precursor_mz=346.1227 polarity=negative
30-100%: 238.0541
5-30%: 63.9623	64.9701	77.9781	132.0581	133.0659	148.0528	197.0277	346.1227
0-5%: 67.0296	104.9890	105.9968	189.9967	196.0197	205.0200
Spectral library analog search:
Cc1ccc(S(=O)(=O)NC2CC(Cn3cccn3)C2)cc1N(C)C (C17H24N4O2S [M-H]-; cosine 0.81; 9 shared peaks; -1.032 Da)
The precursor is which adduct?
[M-H]-
What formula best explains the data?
C17H21N3O3S
Formula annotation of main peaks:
238.0541 C11H12NO3S-; 197.0277 C9H9O3S-; 133.0659 C9H9O-; 132.0581 C9H8O-; 77.9781 CH2O2S-; 64.9701 HO2S-; 63.9623 O2S-
The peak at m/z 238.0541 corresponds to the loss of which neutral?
C6H8N2
Anyone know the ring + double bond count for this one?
9
Annotation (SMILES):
CC1Cc2cc(S(=O)(=O)NC3CC(Cn4cccn4)C3)ccc2O1
MS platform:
Orbitrap ID-X, MSn scans merged into one pseudo-MS2
Which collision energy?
NCE 20/30/40/45/60 merged
